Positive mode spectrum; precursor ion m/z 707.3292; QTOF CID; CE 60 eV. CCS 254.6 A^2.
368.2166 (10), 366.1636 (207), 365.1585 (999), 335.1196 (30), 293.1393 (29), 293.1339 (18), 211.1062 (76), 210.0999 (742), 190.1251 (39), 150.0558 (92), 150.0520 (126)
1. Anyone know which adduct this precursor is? [2M+Na]+
2. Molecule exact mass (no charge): 342.1692
3. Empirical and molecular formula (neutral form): C18H22N4O3
4. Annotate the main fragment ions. 365.1585 C18H22N4NaO3+; 210.0999 C11H13N3Na+; 150.0558 C8H8NO2+
5. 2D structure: O=C(CN1CCCC1C(=O)O)NCc1ccccc1Cn1cccn1
